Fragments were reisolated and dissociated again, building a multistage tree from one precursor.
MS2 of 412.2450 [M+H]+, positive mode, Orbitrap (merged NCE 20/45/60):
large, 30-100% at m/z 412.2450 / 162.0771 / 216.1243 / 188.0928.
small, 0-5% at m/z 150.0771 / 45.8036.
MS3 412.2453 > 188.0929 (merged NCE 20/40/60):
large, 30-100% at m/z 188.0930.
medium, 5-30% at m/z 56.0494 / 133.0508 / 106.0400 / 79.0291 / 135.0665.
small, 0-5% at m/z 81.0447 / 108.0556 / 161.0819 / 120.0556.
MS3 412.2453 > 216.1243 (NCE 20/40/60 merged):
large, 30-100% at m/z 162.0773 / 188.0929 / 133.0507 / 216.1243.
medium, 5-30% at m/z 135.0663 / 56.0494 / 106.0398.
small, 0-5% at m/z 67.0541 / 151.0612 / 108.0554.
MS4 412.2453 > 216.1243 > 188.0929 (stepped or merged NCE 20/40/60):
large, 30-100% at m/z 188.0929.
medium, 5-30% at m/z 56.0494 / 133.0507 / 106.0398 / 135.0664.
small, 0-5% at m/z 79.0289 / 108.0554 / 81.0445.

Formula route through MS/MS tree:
C21H30N7O2+ -(C12H20N2O2)-> C9H10N5+
C21H30N7O2+ -(C10H16N2O2)-> C11H14N5+ -(C2H4)-> C9H10N5+
formula	C21H29N7O2
smiles	c12ncn(C)c1ncnc2N1CCC(OCC#CCN2CCN(C(C)=O)CC2)CC1
